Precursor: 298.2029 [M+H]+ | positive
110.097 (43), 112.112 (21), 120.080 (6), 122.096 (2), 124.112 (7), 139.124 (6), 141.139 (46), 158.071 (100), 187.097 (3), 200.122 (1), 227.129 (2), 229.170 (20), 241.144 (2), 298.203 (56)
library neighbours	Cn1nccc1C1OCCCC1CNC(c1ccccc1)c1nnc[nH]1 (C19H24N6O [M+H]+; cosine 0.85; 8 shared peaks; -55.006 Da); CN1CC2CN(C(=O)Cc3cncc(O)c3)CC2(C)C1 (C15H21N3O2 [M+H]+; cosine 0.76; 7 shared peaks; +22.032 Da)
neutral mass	297.1953
candidate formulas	C17H23N5 (+0.9 ppm), C9H27N7O2S (+3.1 ppm), C16H27NO4 (+5.4 ppm), C13H29ClFN3O (-9.1 ppm); 12 CHNOPSFCl formulas within 10 ppm
formula	C17H23N5
precursor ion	C17H24N5+
rdbe	9
smiles	C1CN(C2CC2)CC1CNC(c1ccccc1)c1nnc[nH]1
instrument	Bruker timsTOF Pro 2
collision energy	20 eV
ccs	169.0
